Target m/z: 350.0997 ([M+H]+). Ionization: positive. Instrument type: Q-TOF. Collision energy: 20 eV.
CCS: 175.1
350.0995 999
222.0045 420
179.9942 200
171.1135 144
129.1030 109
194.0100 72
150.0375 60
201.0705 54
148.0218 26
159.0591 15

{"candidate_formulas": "C16H19N3O2S2 (+1.6 ppm), C9H17F2N3O9 (-2.5 ppm), C27H11N (+9.4 ppm); 95 CHNOPSFCl formulas within 10 ppm", "formula": "C16H19N3O2S2", "fragments": "222.0045 C10H8NOS2+; 179.9942 C8H6NS2+; 171.1135 C8H15N2O2+", "smiles": "CC(=O)N1CCN(C(=O)CSCc2nc3ccccc3s2)CC1"}
